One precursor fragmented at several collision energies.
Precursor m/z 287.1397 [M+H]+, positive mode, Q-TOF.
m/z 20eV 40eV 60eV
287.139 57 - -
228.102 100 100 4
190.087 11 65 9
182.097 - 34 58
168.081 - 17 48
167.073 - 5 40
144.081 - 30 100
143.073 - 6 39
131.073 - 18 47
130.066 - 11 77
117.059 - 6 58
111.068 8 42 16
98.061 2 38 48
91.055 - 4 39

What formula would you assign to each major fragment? 190.087 C11H12NO2+; 144.081 C10H10N+; 143.073 C10H9N+; 131.073 C9H9N+; 130.066 C9H8N+; 117.059 C8H7N+; 111.068 C6H9NO+; 98.061 C5H8NO+. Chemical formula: C16H18N2O3. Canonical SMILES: Cc1nc(C)c(CN2CCCc3c(C(=O)O)cccc32)o1.
